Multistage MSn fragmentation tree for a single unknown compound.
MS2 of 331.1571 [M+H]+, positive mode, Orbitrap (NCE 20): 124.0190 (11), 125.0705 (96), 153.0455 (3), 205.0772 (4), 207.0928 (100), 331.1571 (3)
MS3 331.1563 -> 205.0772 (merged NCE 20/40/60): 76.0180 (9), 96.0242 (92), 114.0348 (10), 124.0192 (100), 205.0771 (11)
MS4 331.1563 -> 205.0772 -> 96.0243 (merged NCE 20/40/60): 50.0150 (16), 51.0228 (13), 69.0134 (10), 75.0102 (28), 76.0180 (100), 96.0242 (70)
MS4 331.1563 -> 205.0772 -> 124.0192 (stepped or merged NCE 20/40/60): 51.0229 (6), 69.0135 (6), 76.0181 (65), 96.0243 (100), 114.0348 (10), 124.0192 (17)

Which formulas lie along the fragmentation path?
C17H20FN4O2+ -(C6H10N2O)-> C11H10FN2O+ -(C6H7NO)-> C5H3FN+
C17H20FN4O2+ -(C6H10N2O)-> C11H10FN2O+ -(C5H7N)-> C6H3FNO+
Formula: C17H19FN4O2
Smiles: CCc1cnc(OC2CCN(C(=O)c3cncc(F)c3)CC2)nc1
